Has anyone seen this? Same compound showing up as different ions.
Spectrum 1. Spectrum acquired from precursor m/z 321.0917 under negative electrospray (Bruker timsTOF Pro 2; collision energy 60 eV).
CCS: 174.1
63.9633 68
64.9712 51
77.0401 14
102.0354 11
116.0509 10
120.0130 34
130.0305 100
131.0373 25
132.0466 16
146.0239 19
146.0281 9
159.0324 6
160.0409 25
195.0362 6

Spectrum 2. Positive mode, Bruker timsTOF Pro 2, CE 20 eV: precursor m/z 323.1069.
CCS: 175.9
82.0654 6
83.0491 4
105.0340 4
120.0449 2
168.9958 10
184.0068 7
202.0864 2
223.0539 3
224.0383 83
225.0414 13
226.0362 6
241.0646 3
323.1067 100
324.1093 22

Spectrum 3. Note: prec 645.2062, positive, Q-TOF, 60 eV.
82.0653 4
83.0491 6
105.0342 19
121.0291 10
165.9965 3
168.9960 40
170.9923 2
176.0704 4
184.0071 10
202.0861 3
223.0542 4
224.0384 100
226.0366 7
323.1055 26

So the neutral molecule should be 322.0990 from 321.0917 as [M-H]-, 322.0996 from 323.1069 as [M+H]+, 322.0995 from 645.2062 as [2M+H]+.
Give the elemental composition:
C15H18N2O4S
Write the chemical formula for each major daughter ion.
from the [2M+H]+ precursor, 224.0384 C10H10NO3S+; 184.0071 C7H6NO3S+; 168.9960 C7H5O3S+; 105.0342 C7H5O+; 83.0491 C5H7O+
Connectivity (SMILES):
C=CCNS(=O)(=O)c1cccc(C(=O)N2C3COCC2C3)c1
